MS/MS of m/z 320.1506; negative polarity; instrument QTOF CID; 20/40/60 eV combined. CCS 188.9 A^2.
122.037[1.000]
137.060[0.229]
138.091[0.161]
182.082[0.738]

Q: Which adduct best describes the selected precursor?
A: [M-H]-
Q: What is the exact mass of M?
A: 321.1576
Q: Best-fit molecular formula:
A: C17H23NO5
Q: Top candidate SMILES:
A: COc1cc(C)ccc1OCCC(=O)N1CCCC(C(=O)O)C1
Q: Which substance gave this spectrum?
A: 1-[3-(2-methoxy-4-methylphenoxy)propanoyl]piperidine-3-carboxylic acid
